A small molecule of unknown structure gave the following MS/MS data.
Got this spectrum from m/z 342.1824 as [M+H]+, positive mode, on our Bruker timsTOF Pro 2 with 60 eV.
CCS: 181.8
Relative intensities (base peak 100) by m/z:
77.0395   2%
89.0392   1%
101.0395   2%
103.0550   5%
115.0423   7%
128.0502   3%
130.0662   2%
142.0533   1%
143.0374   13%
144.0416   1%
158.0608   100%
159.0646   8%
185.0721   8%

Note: [M+H]+ assumed; M = 342.1824 - 1.0073 = 341.1751 Da.
Note: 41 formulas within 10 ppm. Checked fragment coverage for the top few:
C12H23N9OS +1.5 ppm, 87%
C19H23N3O3 +3.5 ppm, 99%
C13H24N7O2P +6.5 ppm, 89%
C24H23NO -8.3 ppm, 87%
The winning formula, C19H23N3O3, shows a +3.5 ppm deviation and RDBE 10.
Product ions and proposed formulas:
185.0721 C11H9N2O+, loss of C8H15NO2
158.0608 C10H8NO+, loss of C9H16N2O2
143.0374 C9H5NO+, loss of C10H19N2O2
115.0423 C8H5N+, loss of C11H19N2O3
Hence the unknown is N1(C(=O)c2ccc3cc(OC)ccc3n2)CCNC(=O)C1CC(C)C, corresponding to C19H23N3O3.
